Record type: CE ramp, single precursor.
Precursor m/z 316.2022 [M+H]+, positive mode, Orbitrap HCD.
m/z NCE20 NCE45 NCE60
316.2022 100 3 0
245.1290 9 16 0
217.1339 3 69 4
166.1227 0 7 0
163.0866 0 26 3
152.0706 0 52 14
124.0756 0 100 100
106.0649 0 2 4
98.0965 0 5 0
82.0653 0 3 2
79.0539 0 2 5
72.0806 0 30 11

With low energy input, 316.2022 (C18H26N3O2+) is the prominent product ion; with high energy input, 124.0756 (C7H10NO+) is.
FRAGMENTS: 245.1290 C14H17N2O2+; 217.1339 C13H17N2O+; 163.0866 C9H11N2O+; 152.0706 C8H10NO2+; 124.0756 C7H10NO+; 72.0806 C4H10N+
FORMULA: C18H25N3O2
SMILES: C(=O)(c1cc(CC)ccn1)N1CCC(C(=O)N2CCCC2)CC1
